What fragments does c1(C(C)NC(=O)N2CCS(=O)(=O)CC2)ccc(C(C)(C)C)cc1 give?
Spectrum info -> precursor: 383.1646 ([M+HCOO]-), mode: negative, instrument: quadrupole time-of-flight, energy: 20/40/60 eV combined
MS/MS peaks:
# low abundance [below 5%]
63.9642 [O2S-] / 202.1248 [C13H16NO-]
# less abundant [5-30%]
133.1019 [C10H13-] / 245.1625 / 245.1685
# abundant [above 30% of base peak]
134.0279 [C4H8NO2S-] / 337.1598 [C17H25N2O3S-]
Ion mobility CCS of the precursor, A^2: 197.4
